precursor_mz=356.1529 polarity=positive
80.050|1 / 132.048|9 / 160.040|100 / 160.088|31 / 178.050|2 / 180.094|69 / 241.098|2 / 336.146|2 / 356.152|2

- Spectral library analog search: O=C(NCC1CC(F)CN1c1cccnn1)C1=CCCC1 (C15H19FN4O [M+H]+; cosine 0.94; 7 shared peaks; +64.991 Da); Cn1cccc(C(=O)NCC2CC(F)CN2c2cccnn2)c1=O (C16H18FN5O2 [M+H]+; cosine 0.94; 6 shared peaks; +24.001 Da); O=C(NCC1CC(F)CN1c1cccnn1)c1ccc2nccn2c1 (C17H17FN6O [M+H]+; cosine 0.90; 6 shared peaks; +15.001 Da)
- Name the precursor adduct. [M+H]+
- Provide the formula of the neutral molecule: C18H18FN5O2
- Fragment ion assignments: 180.094 C9H11FN3+; 160.040 C9H6NO2+
- Rings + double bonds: 12
- Predicted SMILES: c1cc(C(=O)NCC2CC(F)CN2c2cccnn2)c2nc(C)oc2c1
- Instrument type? Bruker timsTOF Pro 2
- Energy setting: 40 eV
